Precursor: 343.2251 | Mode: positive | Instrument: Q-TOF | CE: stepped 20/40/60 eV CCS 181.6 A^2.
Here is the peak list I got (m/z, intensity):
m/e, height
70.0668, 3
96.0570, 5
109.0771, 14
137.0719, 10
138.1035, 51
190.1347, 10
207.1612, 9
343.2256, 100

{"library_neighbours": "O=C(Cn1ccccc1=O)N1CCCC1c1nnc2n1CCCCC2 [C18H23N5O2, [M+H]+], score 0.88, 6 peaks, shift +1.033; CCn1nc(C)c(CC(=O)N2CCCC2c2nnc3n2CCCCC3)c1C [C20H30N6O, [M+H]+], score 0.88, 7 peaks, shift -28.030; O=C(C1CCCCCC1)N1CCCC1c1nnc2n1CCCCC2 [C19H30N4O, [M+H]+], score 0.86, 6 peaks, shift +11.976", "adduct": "[M+H]+", "formula": "C18H26N6O", "smiles": "[nH]1nc(C)c(CC(=O)N2CCCC2c2nnc3n2CCCCC3)c1C"}
